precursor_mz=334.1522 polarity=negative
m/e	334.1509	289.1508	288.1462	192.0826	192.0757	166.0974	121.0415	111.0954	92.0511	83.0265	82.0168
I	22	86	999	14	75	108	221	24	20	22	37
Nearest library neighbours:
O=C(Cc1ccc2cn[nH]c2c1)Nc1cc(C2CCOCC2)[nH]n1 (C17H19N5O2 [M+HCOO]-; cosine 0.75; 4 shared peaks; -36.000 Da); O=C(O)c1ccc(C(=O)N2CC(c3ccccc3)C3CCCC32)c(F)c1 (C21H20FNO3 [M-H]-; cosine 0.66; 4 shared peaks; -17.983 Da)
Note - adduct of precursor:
[M+HCOO]-
Monoisotopic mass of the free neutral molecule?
289.1539
Formulas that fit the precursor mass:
C14H19N5O2 (+0.4 ppm), C11H20FN5O3 (-3.5 ppm), C12H24N3O3P (-5.3 ppm), C13H24ClN3O2 (-5.9 ppm), C8H21F2N5O4 (-7.5 ppm); 13 CHNOPSFCl formulas within 10 ppm
Give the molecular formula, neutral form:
C14H19N5O2
Determine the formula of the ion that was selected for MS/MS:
C15H20N5O4-
Assign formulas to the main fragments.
288.1462 C14H18N5O2-; 166.0974 C8H12N3O-; 121.0415 C6H5N2O-
Write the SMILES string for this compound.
Cn1nccc1CC(=O)NC1CCCC1Oc1cn[nH]c1
MS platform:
Bruker timsTOF Pro 2
Collision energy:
stepped 20/40/60 eV
CCS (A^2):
176.9
